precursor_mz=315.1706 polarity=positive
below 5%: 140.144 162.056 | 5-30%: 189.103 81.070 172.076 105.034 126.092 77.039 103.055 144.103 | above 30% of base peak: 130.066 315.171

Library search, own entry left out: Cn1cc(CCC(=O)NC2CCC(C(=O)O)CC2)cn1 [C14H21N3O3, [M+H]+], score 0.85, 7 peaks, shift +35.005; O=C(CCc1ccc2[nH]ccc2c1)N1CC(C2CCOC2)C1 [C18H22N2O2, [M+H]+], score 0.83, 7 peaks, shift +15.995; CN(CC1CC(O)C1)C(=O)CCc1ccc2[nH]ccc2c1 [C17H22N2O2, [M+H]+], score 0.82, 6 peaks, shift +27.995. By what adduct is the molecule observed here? [M+H]+. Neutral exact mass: 314.1630. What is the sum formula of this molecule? C18H22N2O3. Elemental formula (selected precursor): C18H23N2O3+. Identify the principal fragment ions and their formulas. 189.103 C11H13N2O+; 172.076 C11H10NO+; 130.066 C9H8N+; 105.034 C7H5O+; 81.070 C6H9+. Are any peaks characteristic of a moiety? 77.039 = phenyl. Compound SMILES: C(=O)(CCn1ccc2ccccc21)NC1CCC(C(=O)O)CC1. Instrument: Bruker timsTOF Pro 2. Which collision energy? 20/40/60 eV combined. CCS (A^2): 183.4.
